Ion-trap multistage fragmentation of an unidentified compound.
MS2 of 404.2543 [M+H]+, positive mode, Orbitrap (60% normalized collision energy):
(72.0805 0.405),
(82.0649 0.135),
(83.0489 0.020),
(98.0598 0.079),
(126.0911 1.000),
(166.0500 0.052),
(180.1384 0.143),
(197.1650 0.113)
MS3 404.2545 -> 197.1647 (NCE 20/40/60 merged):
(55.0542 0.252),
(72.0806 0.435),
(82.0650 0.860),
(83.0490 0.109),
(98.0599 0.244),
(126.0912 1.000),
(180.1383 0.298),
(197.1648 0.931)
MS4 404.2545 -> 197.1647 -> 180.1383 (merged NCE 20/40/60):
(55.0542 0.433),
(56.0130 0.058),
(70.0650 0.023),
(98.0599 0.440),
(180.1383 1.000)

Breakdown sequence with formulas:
C22H34N3O4+ -(C11H13NO3)-> C11H21N2O+ -(H3N)-> C11H18NO+
Q: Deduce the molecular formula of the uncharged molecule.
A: C22H33N3O4
Q: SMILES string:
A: Cc1[nH]c(C(=O)N2CCC(CC(=O)N3CCCC3)CC2)c(C)c1C(=O)OC(C)C
Q: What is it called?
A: PROPAN-2-YL 2,4-DIMETHYL-5-{4-[2-OXO-2-(PYRROLIDIN-1-YL)ETHYL]PIPERIDINE-1-CARBONYL}-1H-PYRROLE-3-CARBOXYLATE
